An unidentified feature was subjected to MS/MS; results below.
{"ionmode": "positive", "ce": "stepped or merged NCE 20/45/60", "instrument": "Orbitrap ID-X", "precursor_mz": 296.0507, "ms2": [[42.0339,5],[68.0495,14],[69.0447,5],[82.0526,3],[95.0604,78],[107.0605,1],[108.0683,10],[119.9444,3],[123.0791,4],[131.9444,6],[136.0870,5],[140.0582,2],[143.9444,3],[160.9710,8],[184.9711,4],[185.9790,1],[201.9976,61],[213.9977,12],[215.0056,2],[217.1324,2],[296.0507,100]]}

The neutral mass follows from [M+H]+ as 296.0507 - 1.0073 = 295.0434 Da.
Elemental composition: C11H14BrN5, +0.6 ppm, RDBE 7.
The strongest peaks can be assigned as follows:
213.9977 C7H9BrN3+, loss of C4H6N2
201.9976 C6H9BrN3+, loss of C5H6N2
108.0683 C6H8N2+, loss of C5H7BrN3
95.0604 C5H7N2+, loss of C6H8BrN3
69.0447 C3H5N2+, loss of C8H10BrN3
Matched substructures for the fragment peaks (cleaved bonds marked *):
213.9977 *CNc1nc(C)nc(C)c1Br
201.9976 *Nc1nc(C)nc(C)c1Br
108.0683 *c1nc(C)nc(C)c1*
95.0604 *CCc1ccn[nH]1
This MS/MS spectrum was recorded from Cc1nc(C)c(Br)c(NCCc2ccn[nH]2)n1, which has the formula C11H14BrN5.
